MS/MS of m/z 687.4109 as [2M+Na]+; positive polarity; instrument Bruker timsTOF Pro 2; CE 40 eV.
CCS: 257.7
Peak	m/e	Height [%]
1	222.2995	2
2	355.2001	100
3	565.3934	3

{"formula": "C19H28N2O3", "fragments": "355.2001 C19H28N2NaO3+"}
